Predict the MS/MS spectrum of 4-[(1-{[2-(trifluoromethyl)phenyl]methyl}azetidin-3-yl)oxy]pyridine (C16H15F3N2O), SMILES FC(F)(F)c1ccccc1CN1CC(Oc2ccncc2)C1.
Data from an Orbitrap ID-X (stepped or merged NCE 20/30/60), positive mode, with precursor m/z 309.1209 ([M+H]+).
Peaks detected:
strong (>30%): 159.0412	309.1208 | medium (5-30%): 109.0444	134.0597	194.0775	214.0837	266.0788 | weak (<5%): 42.0336	108.0440	137.0394	150.0711
